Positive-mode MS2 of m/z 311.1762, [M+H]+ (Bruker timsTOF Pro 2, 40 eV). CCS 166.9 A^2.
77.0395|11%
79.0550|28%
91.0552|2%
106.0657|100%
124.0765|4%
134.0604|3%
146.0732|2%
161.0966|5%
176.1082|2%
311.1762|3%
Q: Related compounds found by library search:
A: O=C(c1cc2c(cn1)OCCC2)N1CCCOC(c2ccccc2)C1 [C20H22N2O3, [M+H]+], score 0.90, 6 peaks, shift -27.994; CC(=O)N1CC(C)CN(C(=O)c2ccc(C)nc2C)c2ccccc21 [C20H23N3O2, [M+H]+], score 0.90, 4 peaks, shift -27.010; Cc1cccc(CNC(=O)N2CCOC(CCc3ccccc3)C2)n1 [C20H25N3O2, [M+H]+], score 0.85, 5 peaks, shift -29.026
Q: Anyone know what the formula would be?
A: C19H22N2O2
Q: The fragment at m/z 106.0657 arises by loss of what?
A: C12H15NO2
Q: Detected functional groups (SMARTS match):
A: amide, methoxy, benzene ring, pyridine
Q: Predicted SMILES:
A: c1ccc(C(=O)N2CCc3ccc(OC)cc3CC2)nc1CC
Q: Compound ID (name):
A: 3-(6-ethylpyridine-2-carbonyl)-7-methoxy-2,3,4,5-tetrahydro-1H-3-benzazepine
